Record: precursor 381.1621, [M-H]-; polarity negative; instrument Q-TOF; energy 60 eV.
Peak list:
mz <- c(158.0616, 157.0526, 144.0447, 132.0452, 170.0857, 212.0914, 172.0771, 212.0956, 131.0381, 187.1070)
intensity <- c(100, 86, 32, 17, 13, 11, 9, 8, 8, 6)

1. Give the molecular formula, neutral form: C22H23FN2O3
2. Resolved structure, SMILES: COc1ccc2[nH]cc(C3CCN(C(C(=O)O)c4ccc(F)cc4)CC3)c2c1
